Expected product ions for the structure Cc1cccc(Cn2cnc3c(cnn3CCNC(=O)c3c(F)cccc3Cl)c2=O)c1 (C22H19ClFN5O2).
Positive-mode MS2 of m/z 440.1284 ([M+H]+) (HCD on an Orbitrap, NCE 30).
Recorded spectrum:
         m/z    intensity
-------------------------
    105.0697           25
    156.9851            9
    200.0274          100
    241.1087           10
    267.1246           12
    440.1286            5
